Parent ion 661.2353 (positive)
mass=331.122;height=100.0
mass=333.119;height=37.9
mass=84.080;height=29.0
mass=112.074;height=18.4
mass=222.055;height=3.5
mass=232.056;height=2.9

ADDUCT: [2M+H]+
FORMULA: C18H19ClN2O2
SMILES: O=C(Nc1ccccc1Oc1ccccc1Cl)C1CCCNC1
INSTRUMENT: Bruker timsTOF Pro 2
COLLISION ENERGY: 20/40/60 eV combined
CCS: 257.6
